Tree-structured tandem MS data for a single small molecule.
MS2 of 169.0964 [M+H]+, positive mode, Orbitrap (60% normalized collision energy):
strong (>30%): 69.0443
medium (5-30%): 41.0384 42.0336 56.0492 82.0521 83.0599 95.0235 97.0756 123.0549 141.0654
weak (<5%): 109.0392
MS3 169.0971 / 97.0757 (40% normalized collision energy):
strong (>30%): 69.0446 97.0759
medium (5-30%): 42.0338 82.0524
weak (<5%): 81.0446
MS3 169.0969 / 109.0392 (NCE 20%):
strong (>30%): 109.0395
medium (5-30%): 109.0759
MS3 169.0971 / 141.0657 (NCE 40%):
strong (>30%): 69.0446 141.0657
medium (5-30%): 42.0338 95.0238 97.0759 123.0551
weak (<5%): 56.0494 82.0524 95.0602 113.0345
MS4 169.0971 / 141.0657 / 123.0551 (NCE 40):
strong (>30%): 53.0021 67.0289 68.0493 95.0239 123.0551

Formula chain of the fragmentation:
C8H13N2O2+, minus C3H4O2 gives C5H9N2+
C8H13N2O2+, minus C3H8O gives C5H5N2O+
C8H13N2O2+, minus C2H4 gives C6H9N2O2+, minus H2O gives C6H7N2O+
Candidate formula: C8H12N2O2. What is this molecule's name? 1,5-diethyl-1H-pyrazole-4-carboxylic acid. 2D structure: CCc1c(C(=O)O)cnn1CC.
